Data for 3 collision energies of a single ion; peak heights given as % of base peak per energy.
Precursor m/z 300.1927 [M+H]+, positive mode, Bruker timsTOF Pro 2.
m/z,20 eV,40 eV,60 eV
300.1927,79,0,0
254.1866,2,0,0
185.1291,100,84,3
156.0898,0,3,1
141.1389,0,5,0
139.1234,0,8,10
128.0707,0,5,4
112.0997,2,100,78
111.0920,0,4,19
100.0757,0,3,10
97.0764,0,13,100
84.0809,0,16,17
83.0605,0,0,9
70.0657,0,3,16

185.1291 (C9H17N2O2+) is most intense at low collision energy but is overtaken by 97.0764 (C5H9N2+) at high collision energy.
1. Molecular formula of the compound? C14H25N3O4
2. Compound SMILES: C1CN(C(=O)C(C)N2CCN(C(C)C(=O)O)CC2)CCO1
